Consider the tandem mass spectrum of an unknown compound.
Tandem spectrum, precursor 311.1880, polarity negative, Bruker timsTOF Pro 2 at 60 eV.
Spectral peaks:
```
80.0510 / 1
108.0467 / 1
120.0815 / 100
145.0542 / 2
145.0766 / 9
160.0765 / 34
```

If [M-H]- is correct, the neutral compound is 311.1880 + 1.0073 = 312.1953 Da.
Even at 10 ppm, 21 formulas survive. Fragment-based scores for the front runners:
C18H24N4O +0.8 ppm, 100%
C15H25FN4O2 -2.8 ppm, 100%
C16H29N2O2P -4.4 ppm, 100%
C11H21FN10 +5.8 ppm, 98%
C15H28N4OS -9.9 ppm, 100%
Parsimony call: C18H24N4O (+0.8 ppm, RDBE 9) beats C15H25FN4O2, which covers the fragments equally but needs more heteroatom kinds.
Observed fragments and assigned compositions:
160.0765 C10H10NO-, loss of C8H13N3
145.0766 C9H9N2-, loss of C9H14N2O
120.0815 C8H10N-, loss of C10H13N3O
Final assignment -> N-(3,5-dimethylphenyl)-2-[2-(1-methyl-1H-pyrazol-5-yl)pyrrolidin-1-yl]acetamide, C18H24N4O, Cc1cc(C)cc(NC(=O)CN2CCCC2c2ccnn2C)c1
